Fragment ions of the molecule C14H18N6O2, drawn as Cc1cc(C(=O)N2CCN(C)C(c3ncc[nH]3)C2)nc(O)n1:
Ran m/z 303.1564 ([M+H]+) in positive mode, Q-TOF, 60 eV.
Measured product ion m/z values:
69.046[2] [C3H5N2+]  70.066[2] [C4H8N+]  82.066[2] [C5H8N+]  83.062[27] [C4H7N2+]  95.061[2] [C5H7N2+]  97.077[24] [C5H9N2+]  98.085[100] [C5H10N2+]  109.041[11] [C5H5N2O+]  111.056[3] [C5H7N2O+]  125.072[3] [C6H9N2O+]  136.052[3] [C6H6N3O+]  150.067[3] [C7H8N3O+]  164.082[3] [C8H10N3O+]
CCS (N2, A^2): 167.4
